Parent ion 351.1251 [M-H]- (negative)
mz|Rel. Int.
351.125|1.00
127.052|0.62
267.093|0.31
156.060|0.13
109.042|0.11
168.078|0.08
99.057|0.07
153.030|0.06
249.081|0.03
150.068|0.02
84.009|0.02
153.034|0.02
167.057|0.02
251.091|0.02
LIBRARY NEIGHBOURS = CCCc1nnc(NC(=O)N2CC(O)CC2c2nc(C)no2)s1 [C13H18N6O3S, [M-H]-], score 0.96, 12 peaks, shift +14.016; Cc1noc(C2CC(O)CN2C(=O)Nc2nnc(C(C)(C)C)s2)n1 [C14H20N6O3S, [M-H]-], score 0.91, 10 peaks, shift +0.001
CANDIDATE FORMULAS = C14H20N6O3S (+1.8 ppm), C11H24ClF3N4OS (+3.5 ppm), C11H18F2N6O5 (+4.8 ppm), C10H20N6O8 (-5.4 ppm), C14H17FN6O4 (+8.1 ppm); 85 CHNOPSFCl formulas within 10 ppm
FORMULA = C14H20N6O3S
FRAGMENTS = 267.093 C11H15N4O2S-; 156.060 C6H10N3S-; 127.052 C5H7N2O2-
SMILES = CCCCc1nnc(NC(=O)N2CC(O)CC2c2nc(C)no2)s1
INSTRUMENT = Bruker timsTOF Pro 2
COLLISION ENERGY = 20 eV
CCS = 192.1
